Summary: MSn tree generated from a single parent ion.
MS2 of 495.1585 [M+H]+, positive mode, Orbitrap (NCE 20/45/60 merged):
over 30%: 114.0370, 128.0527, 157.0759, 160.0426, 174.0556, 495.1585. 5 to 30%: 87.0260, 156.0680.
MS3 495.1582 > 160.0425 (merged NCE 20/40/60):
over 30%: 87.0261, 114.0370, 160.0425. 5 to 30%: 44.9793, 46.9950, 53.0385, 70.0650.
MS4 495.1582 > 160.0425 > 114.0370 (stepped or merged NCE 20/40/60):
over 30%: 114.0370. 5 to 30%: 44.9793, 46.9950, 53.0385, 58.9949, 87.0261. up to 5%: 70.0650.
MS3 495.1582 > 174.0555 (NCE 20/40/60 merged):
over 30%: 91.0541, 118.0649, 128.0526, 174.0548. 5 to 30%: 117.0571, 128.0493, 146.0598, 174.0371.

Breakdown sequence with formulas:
C26H27N2O6S+ -(C20H17NO4)-> C6H10NO2S+ -(CH2O2)-> C5H8NS+
C26H27N2O6S+ -(C16H19NO4S)-> C10H8NO2+
FORMULA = C26H26N2O6S
CLASS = Amino acids, peptides, and analogues
SMILES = CC1(C)SC2C(NC(=O)C(C(=O)Oc3ccc4c(c3)CCC4)c3ccccc3)C(=O)N2C1C(=O)O
NAME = Carindacillin
